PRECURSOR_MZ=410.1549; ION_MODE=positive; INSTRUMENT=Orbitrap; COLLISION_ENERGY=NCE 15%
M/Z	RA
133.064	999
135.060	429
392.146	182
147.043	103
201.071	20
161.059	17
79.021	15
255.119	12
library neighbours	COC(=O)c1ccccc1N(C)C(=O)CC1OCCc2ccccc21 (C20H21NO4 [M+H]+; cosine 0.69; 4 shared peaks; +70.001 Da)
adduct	[M+H]+
neutral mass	409.1489
formula	C24H21F2NO3
precursor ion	C24H22F2NO3+
fragments	392.146 C24H20F2NO2+, 147.043 C9H7O2+, 135.060 C9H8F+, 133.064 C9H9O+
neutral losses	H2O (water) to 392.146
class	Organoheterocyclic compounds > Lactams > Beta lactams
smiles	O=C1C(CCC(O)c2ccc(F)cc2)C(c2ccc(O)cc2)N1c1ccc(F)cc1
name	Ezetimibe
